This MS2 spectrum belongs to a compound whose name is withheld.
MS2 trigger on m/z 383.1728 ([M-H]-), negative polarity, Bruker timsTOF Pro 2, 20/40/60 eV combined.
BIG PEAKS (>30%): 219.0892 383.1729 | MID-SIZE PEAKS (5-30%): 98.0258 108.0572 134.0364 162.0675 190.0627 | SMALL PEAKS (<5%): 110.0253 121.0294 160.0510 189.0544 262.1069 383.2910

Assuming [M-H]-, subtracting the adduct gives 383.1728 + 1.0073 = 384.1801 Da for the neutral.
Of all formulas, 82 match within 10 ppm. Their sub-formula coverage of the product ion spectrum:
C20H24N4O4 +0.8 ppm, 100%
C13H24N10O2S -0.9 ppm, 100%
C17H25FN4O5 -2.1 ppm, 100%
C15H25ClN8O2 +3.1 ppm, 100%
C14H25N8O3P +3.5 ppm, 100%
Coverage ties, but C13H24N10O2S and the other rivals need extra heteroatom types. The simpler C20H24N4O4 is right (+0.8 ppm; RDBE 11).
Major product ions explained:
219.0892 C10H11N4O2-, loss of C10H12O2
190.0627 C9H8N3O2-, loss of C11H15NO2
162.0675 C8H8N3O-, loss of C12H15NO3
108.0572 C5H6N3-, loss of C15H17NO4
98.0258 C4H4NO2-, loss of C16H19N3O2
All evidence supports C20H24N4O4 with the connectivity COc1ccc(CCN2CC(C(=O)Nc3ccc(N)nc3)CC2=O)cc1OC.
